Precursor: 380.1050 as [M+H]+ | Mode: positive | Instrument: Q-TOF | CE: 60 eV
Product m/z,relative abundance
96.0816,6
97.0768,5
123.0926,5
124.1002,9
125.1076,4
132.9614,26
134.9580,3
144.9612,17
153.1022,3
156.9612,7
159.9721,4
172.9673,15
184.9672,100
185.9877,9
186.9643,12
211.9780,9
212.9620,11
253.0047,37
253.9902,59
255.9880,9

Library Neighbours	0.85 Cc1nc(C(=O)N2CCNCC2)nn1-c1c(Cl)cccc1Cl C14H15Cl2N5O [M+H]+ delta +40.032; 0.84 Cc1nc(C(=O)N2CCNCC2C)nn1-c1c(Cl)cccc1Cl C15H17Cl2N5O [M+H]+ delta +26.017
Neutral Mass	379.0967
Candidate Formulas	C13H28ClFNO2PS2 (+1.5 ppm), C17H19Cl2N5O (+2.8 ppm), C16H20ClF2NO5 (-5.5 ppm); 141 CHNOPSFCl formulas within 10 ppm
Formula	C17H19Cl2N5O
Fragments	253.9902 C10H6Cl2N3O+, 253.0047 C10H7Cl2N4+, 211.9780 C8H4Cl2N3+, 144.9612 C6H3Cl2+, 124.1002 C7H12N2+, 123.0926 C7H11N2+, 97.0768 C5H9N2+, 96.0816 C6H10N+
Smiles	C1CN2CCCC2CN1C(=O)c1nc(C)n(-c2c(Cl)cccc2Cl)n1
